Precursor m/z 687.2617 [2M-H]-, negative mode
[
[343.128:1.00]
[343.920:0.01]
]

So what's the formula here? C16H19F3N2O3. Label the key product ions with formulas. 343.128 C16H18F3N2O3-. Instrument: Bruker timsTOF Pro 2. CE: 20 eV. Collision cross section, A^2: 249.9.
